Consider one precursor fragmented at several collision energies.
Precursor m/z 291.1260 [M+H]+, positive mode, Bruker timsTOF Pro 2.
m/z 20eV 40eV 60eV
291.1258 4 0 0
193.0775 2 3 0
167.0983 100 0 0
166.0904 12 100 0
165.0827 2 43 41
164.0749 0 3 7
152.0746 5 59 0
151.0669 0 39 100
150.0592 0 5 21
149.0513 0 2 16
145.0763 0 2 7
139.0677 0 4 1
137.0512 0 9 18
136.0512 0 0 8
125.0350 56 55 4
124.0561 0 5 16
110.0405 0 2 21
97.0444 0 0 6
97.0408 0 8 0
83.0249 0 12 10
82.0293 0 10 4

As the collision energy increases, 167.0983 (C9H12FN2+) gives way to 151.0669 (C8H8FN2+) as the dominant ion.
FORMULA: C14H15FN4O2
NAME: 1-(6-fluoro-4-methyl-1,2,3,4-tetrahydroquinoxalin-1-yl)-2-(5-methyl-1,3,4-oxadiazol-2-yl)ethan-1-one
SMILES: Cc1nnc(CC(=O)N2CCN(C)c3cc(F)ccc32)o1
